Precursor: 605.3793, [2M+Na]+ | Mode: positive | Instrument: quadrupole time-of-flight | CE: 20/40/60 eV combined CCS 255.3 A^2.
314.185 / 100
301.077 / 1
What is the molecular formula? C16H25N3O2
Identify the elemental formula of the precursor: C32H50N6NaO4+
Fragment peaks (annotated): 314.185 C16H25N3NaO2+
Double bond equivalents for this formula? 6
